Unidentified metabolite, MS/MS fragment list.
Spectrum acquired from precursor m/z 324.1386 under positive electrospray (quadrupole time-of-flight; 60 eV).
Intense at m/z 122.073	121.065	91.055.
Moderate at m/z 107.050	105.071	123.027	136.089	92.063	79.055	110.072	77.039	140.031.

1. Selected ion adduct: [M+H]+
2. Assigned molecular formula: C15H21N3O3S
3. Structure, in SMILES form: COc1ccc(S(=O)(=O)Nc2cnn(C(C)C)c2)c(C)c1C
